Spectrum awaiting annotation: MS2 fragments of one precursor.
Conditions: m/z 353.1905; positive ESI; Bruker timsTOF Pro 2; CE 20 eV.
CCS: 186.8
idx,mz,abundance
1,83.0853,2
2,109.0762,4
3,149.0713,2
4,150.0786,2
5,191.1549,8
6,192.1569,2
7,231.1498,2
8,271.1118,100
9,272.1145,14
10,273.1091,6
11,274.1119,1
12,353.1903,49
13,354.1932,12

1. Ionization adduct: [M+H]+
2. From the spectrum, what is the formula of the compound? C18H28N2O3S
3. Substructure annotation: sulfone; pyridine
4. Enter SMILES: C(C(C)C)S(=O)(=O)CC(=O)n1ccc(C)cc1=NC1CCCCC1
5. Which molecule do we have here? 1-[2-(cyclohexylimino)-4-methyl-1,2-dihydropyridin-1-yl]-2-(2-methylpropanesulfonyl)ethan-1-one
